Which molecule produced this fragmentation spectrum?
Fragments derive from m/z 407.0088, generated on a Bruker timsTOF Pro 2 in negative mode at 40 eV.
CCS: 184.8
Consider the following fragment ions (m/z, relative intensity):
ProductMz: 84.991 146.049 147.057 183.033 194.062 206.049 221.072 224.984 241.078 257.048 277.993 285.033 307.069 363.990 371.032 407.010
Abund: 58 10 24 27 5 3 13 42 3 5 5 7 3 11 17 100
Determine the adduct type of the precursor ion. [M-H]-. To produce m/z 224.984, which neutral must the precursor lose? C8H7ClN2O. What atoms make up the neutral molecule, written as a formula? C15H12ClF3N2O4S. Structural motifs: amide; aniline nitrogen; sulfonamide; benzene ring; trifluoromethyl; aryl chloride. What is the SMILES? CC(=O)Nc1ccc(NS(=O)(=O)c2cccc(OC(F)(F)F)c2)cc1Cl.
